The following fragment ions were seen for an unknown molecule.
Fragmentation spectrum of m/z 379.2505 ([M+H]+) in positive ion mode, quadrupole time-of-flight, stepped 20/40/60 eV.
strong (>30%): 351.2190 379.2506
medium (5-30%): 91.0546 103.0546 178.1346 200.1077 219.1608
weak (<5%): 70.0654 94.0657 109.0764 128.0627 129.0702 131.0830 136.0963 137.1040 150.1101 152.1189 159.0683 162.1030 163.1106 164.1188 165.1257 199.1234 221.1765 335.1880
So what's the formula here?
C23H30N4O
Connectivity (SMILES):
Cc1cc(N2CCN(C(=O)C3(c4ccccc4)CCC3)CC2)nc(C(C)C)n1
